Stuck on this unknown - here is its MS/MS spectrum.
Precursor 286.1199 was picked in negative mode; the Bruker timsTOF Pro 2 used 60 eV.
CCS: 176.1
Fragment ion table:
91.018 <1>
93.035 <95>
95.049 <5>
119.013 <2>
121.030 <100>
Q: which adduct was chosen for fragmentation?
[M-H]-
Theoretical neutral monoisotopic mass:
287.1270
Give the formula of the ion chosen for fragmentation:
C15H16N3O3-
Main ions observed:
121.030 C7H5O2-, 95.049 C6H7O-, 93.035 C6H5O-
Peak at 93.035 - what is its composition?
C6H5O-
Which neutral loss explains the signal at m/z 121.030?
C8H11N3O
Which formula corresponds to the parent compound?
C15H17N3O3
Ring/double-bond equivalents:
9
Functional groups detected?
amide; benzene ring; pyrazole
Candidate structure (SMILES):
Cc1cc(NC(=O)Cc2ccc3c(c2)OCCO3)n(C)n1
